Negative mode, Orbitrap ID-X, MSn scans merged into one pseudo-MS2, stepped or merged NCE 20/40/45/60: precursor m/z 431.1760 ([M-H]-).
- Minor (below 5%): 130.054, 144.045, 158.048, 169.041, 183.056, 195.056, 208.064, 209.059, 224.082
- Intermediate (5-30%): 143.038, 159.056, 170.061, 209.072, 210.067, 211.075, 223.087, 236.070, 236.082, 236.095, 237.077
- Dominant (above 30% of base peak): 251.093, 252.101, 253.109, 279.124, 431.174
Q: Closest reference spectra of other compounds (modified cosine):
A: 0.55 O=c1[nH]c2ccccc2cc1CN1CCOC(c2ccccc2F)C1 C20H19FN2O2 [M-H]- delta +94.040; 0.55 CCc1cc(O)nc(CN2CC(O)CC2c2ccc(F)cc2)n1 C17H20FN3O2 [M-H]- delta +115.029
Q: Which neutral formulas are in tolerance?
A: C21H28N4O4S (+0.3 ppm), C14H28N10O2S2 (-1.2 ppm), C13H28Cl2F2N10 (-2.5 ppm), C20H33ClN2O4S (-3.9 ppm), C23H29ClN2O4 (+3.9 ppm); 83 CHNOPSFCl formulas within 5 ppm
Q: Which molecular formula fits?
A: C21H28N4O4S
Q: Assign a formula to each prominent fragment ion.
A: 279.124 C16H15N4O-, 253.109 C14H13N4O-, 251.093 C14H11N4O-
Q: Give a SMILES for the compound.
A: c1c(OCCOC)c(S(=O)(=O)C(C)(C)C)cc2c(Nc3n[nH]c(C)c3C)ccnc12
Q: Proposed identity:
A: RIP2 kinase inhibitor 2
